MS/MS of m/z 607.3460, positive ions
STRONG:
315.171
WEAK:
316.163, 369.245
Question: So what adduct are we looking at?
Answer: [2M+Na]+
Question: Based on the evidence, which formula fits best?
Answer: C16H24N2O3
Question: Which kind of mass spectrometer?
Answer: Bruker timsTOF Pro 2
Question: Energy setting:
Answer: 20 eV
Question: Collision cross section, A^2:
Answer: 245.8
